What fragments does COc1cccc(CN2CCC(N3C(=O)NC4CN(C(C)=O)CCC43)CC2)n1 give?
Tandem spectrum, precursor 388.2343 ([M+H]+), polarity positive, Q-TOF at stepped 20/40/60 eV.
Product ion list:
msms <- data.frame(x = c(388.235, 250.156, 205.134, 176.107, 151.087, 137.072, 125.072, 122.061, 82.066, 77.040),
  I = c(100, 7, 31, 2, 14, 6, 3, 27, 2, 3),
  assignment = c("C20H30N5O3+", "C13H20N3O2+", "C12H17N2O+", "C11H14NO+", "C8H11N2O+", "C7H9N2O+", "C6H9N2O+", "C7H8NO+", "C5H8N+", "C6H5+"))
